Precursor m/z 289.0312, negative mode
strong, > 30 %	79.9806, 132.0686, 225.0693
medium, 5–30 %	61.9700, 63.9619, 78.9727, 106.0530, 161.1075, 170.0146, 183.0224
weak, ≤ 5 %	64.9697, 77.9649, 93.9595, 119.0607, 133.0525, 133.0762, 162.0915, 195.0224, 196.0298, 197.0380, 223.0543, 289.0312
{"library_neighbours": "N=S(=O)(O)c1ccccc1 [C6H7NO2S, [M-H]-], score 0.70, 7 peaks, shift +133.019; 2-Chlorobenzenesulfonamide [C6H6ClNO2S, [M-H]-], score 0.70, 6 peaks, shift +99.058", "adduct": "[M-H]-", "formula": "C10H14N2O4S2", "fragments": "225.0693 C10H13N2O2S-; 183.0224 C7H7N2O2S-; 79.9806 H2NO2S-; 78.9727 HNO2S-; 63.9619 O2S-", "class": "Benzene and substituted derivatives / Sulfanilides", "smiles": "NS(=O)(=O)c1ccc(N2CCCCS2(=O)=O)cc1", "name": "sultiame", "instrument": "Orbitrap ID-X", "collision_energy": "45% (normalized)"}
